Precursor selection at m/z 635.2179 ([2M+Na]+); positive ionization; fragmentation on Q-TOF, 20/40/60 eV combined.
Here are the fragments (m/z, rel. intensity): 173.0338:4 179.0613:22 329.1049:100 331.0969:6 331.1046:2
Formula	C14H18N4O2S
Smiles	CCc1cnc(CCNC(=O)Nc2ccc(OC)nc2)s1
